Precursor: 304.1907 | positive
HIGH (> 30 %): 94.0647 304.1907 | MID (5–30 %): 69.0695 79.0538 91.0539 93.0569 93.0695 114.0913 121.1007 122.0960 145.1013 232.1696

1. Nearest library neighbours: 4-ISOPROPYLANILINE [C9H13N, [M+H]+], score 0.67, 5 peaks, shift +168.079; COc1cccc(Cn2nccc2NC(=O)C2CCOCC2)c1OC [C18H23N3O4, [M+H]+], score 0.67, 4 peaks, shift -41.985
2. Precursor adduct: [M+H]+
3. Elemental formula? C18H25NO3
4. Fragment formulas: 232.1696 C15H22NO+; 94.0647 C6H8N+; 93.0695 C7H9+; 91.0539 C7H7+; 79.0538 C6H7+
5. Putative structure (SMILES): CCOC(=O)c1ccc(NC(=O)CCC2CCCCC2)cc1
6. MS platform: Orbitrap ID-X
7. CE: stepped or merged NCE 20/30/45/60
